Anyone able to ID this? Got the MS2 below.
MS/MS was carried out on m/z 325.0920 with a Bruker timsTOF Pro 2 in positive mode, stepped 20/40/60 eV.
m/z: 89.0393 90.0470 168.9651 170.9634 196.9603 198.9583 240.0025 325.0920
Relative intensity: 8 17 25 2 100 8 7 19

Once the [M+H]+ adduct is accounted for, M = 325.0920 - 1.0073 = 324.0847 Da.
Elemental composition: C15H21BrN2O, +3.1 ppm, RDBE 6.
Top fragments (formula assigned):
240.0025 C10H11BrNO+, loss of C5H11N
196.9603 C8H6BrO+, loss of C7H16N2
168.9651 C7H6Br+, loss of C8H16N2O
90.0470 C7H6+, loss of C8H16BrN2O
89.0393 C7H5+, loss of C8H17BrN2O
Product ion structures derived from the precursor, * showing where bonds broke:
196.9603 *C(=O)c1ccc(C)cc1Br
168.9651 *c1ccc(C)cc1Br
90.0470 *c1ccc(C)cc1*
89.0393 *c1ccc(C)cc1*
Our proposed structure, Cc1ccc(C(=O)N2CCNC(C(C)C)C2)c(Br)c1, matches the formula C15H21BrN2O.
